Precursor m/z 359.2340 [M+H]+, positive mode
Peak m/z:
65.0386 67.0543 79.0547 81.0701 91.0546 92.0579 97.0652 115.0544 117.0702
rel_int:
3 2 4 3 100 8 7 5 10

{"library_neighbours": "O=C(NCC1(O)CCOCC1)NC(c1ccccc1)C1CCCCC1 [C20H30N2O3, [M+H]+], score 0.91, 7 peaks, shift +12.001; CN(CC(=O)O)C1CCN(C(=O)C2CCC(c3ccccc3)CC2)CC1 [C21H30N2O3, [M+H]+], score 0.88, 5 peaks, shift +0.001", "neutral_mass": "358.2256", "candidate_formulas": "C18H31FN2O4 (-0.2 ppm), C21H30N2O3 (+3.0 ppm), C19H27FN6 (-3.9 ppm), C18H34ClF3O (+4.7 ppm), C17H34F3O2P (+5.2 ppm); 28 CHNOPSFCl formulas within 10 ppm", "formula": "C21H30N2O3", "precursor_ion": "C21H31N2O3+", "diagnostic_ions": "91.0546 = benzyl/tropylium", "groups": "urea; benzene ring; morpholine", "smiles": "O=C(NC(CC1CCC1)c1ccccc1)N1CCOC2(CCOCC2)C1", "instrument": "Bruker timsTOF Pro 2", "collision_energy": "60 eV", "ccs": "191.9"}
